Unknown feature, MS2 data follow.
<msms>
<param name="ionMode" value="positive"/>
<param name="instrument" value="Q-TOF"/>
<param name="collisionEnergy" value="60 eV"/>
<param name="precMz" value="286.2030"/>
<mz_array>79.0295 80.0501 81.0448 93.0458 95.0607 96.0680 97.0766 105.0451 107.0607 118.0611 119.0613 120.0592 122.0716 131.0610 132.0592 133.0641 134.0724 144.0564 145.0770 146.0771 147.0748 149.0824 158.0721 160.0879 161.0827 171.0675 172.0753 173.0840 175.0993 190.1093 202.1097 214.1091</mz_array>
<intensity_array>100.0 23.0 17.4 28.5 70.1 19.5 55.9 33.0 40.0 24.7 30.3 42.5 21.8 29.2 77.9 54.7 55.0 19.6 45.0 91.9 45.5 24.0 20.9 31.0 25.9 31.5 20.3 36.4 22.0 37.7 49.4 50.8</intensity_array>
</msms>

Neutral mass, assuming [M+H]+: 286.2030 - 1.0073 = 285.1957 Da.
Neutral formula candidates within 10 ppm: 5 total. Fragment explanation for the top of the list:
C16H23N5 +1.3 ppm, 78%
C13H24FN5O -2.7 ppm, 32%
C15H28ClN3 -5.1 ppm, 25%
C15H27NO4 +6.0 ppm, 17%
C10H25F2N5O2 -6.7 ppm, 7%
Preferred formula C16H23N5 -- +1.3 ppm, RDBE 8, strongest fragment support.
The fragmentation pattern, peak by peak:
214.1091 C11H12N5+, loss of C5H12
202.1097 C10H12N5+, loss of C6H12
190.1093 C9H12N5+, loss of C7H12
145.0770 C9H9N2+, loss of C7H15N3
134.0724 C7H8N3+, loss of C9H16N2
133.0641 C7H7N3+, loss of C9H17N2
97.0766 C5H9N2+, loss of C11H15N3
95.0607 C5H7N2+, loss of C11H17N3
79.0295 C4H3N2+, loss of C12H21N3
It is 3-(3,5-dimethyl-1H-pyrazol-1-yl)-6-[2-(propan-2-yl)pyrrolidin-1-yl]pyridazine, C16H23N5; SMILES string Cc1cc(C)n(-c2ccc(N3CCCC3C(C)C)nn2)n1.
